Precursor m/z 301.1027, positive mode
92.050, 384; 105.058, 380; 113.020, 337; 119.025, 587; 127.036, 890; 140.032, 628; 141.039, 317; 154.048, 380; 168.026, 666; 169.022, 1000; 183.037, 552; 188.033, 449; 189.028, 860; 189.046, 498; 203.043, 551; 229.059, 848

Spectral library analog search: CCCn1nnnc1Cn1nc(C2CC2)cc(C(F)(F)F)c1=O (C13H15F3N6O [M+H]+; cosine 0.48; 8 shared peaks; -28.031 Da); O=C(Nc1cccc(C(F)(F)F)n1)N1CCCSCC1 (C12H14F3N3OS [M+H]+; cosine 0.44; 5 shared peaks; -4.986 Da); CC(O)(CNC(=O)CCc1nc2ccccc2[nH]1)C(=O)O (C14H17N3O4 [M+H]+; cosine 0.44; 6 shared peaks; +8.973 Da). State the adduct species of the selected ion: [M+H]+. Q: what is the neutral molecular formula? C11H11F3N6O. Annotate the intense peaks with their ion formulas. 203.043 C8H6F3N2O+, 189.028 C7H4F3N2O+, 188.033 C8H5F3NO+, 183.037 C8H5F2N2O+, 169.022 C7H3F2N2O+, 168.026 C8H4F2NO+. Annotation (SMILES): Cn1nnc(Cn2nc(C3CC3)cc(C(F)(F)F)c2=O)n1. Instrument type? Bruker timsTOF Pro 2. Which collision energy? 60 eV. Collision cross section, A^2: 162.5.
